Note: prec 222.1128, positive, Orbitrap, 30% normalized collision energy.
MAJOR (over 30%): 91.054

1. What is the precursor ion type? [M+H]+
2. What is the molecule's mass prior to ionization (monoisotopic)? 221.1052
3. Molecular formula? C12H15NO3
4. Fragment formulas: 91.054 C7H7+
5. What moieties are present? ester; ketone; primary amine; benzene ring
6. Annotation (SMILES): NCC(=O)CCC(=O)OCc1ccccc1
7. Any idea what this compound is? benzyl 5-amino-4-oxopentanoate
